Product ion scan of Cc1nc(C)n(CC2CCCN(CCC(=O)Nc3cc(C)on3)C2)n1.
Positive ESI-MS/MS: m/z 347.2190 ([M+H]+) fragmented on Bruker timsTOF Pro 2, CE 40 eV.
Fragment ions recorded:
peaks:
  98.096: 3  # C6H12N+
  99.056: 4  # C4H7N2O+
  110.097: 72  # C7H12N+
  153.066: 8  # C7H9N2O2+
  164.119: 24  # C9H14N3+
  207.161: 100  # C11H19N4+
